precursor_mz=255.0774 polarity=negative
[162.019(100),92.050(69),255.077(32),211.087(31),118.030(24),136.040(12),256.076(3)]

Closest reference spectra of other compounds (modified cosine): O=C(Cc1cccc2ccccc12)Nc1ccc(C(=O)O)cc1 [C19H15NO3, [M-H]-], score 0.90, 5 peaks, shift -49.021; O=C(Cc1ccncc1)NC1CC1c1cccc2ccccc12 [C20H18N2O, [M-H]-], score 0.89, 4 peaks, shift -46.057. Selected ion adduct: [M-H]-. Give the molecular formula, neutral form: C14H12N2O3. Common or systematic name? 4-[2-(pyridin-3-yl)acetamido]benzoic acid. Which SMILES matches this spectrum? O=C(Cc1cccnc1)Nc1ccc(C(=O)O)cc1. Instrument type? Bruker timsTOF Pro 2. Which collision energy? 20/40/60 eV combined. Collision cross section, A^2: 180.6.
